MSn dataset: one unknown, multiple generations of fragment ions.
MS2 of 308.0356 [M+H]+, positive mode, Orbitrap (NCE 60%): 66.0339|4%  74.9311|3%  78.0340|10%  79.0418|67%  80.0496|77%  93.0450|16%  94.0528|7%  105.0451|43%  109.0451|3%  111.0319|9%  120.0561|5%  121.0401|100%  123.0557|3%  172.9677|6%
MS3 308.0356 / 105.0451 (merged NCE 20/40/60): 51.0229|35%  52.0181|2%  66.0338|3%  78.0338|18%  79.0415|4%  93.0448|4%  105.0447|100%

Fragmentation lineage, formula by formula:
C14H12Cl2N3O+, minus C8H7Cl2NO gives C6H5N2+
formula: C14H11Cl2N3O
smiles: CC(=NNC(=O)c1ccncc1)c1ccc(Cl)c(Cl)c1
